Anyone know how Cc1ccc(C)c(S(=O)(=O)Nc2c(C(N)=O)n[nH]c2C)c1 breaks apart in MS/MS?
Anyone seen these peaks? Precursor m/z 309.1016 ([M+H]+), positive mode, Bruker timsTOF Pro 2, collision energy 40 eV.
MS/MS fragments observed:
70.053:16 77.040:4[C6H5+] 79.055:5 91.054:5[C7H7+] 96.056:63[C4H6N3+] 103.054:3[C8H7+] 105.071:34[C8H9+] 123.043:66 124.051:11[C5H6N3O+] 125.043:8[C7H9S+] 133.065:44 140.070:100 153.037:2[C8H9OS+] 183.092:2 226.097:3
Ion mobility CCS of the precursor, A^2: 163.9
